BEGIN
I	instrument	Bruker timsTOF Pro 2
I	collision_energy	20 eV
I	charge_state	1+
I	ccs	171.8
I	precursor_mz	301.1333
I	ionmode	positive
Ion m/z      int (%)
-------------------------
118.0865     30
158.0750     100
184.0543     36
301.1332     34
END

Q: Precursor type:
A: [M+H]+
Q: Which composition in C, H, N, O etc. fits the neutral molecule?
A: C12H20N4O3S
Q: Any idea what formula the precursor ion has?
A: C12H21N4O3S+
Q: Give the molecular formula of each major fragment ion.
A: 184.0543 C7H10N3OS+; 158.0750 C6H12N3S+; 118.0865 C5H12NO2+
Q: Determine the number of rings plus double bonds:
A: 5
Q: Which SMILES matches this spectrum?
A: C(C)(C)(C)c1nnc(NC(=O)NC2(CO)CCOC2)s1
Q: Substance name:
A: 3-(5-tert-butyl-1,3,4-thiadiazol-2-yl)-1-[3-(hydroxymethyl)oxolan-3-yl]urea
